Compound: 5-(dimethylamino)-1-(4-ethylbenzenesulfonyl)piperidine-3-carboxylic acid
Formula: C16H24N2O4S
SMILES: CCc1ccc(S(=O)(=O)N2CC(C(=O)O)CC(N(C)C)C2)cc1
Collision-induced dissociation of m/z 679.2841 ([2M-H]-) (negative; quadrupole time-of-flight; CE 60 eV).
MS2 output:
| m/z | rel. int. | ion |
|---|---|---|
| 169.031 | 206 |  |
| 250.091 | 342 | C13H16NO2S- |
| 295.149 | 999 | C15H23N2O2S- |
CCS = 247.7
